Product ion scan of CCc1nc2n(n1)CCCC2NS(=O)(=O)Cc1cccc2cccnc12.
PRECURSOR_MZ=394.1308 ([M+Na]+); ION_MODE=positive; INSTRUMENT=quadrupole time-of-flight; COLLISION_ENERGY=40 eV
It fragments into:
above 30% of base peak	142.065
5-30%	235.062,235.066
below 5%	91.055,139.061,178.101,187.095
Collision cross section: 187.4
